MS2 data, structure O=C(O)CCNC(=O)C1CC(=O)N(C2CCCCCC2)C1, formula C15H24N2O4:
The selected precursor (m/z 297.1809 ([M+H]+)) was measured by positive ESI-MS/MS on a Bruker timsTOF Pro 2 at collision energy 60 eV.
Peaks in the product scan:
{"Mz": [83.0136,83.0491,83.0619,84.0453,85.0533,94.0299,95.0121,96.0446,100.0401,111.0557,112.0395,115.0542,124.0399,126.0549,129.0674,152.0635,165.0718],
 "intensity": [0.08,0.04,0.04,1.00,0.04,0.11,0.04,0.07,0.04,0.11,0.68,0.03,0.04,0.05,0.17,0.10,0.05],
 "annotation": ["C4H3O2+","C5H7O+","C4H7N2+","C4H6NO+","C4H7NO+","C5H4NO+","C5H3O2+","C5H6NO+","C4H6NO2+","C5H7N2O+","C5H6NO2+","","C6H6NO2+","C6H8NO2+","C5H9N2O2+","",""]}
Collision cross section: 173.2
